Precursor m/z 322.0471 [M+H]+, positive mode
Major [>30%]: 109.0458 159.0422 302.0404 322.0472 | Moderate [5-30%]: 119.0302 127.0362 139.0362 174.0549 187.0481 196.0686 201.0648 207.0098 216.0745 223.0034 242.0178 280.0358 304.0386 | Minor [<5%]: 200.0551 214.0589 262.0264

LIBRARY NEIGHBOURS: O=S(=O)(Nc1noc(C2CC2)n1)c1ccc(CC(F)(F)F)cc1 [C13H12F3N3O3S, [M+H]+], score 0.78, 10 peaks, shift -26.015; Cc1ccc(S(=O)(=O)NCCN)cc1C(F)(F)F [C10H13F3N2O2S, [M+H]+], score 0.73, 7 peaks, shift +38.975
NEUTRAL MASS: 321.0395
CANDIDATE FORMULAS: C11H10F3N3O3S (+1.0 ppm), C10H15ClF3NO3S (-4.7 ppm), C15H8N5O2P (-5.4 ppm), C11H8ClN7O3 (+6.6 ppm), C10H16N3O3PS2 (+8.6 ppm); 83 CHNOPSFCl formulas within 10 ppm
FORMULA: C11H10F3N3O3S
SMILES: Cc1nc(NS(=O)(=O)c2ccc(C)c(C(F)(F)F)c2)no1
INSTRUMENT: Bruker timsTOF Pro 2
COLLISION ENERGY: 20/40/60 eV combined
CCS: 166.3
